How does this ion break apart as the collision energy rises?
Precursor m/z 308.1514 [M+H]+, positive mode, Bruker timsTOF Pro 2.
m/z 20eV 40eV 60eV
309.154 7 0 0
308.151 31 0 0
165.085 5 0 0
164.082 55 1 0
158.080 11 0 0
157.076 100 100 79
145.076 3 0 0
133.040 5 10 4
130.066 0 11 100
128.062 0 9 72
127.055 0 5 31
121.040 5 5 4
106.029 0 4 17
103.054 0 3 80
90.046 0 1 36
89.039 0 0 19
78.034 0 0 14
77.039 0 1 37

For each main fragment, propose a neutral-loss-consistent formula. 164.082 C8H10N3O+; 157.076 C10H9N2+; 106.029 C6H4NO+; 90.046 C7H6+; 89.039 C7H5+; 78.034 C5H4N+; 77.039 C6H5+
Identify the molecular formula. C17H17N5O
Title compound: N-methyl-2-({[4-(1H-pyrazol-1-yl)phenyl]methyl}amino)pyridine-3-carboxamide
Please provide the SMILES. CNC(=O)c1cccnc1NCc1ccc(-n2cccn2)cc1
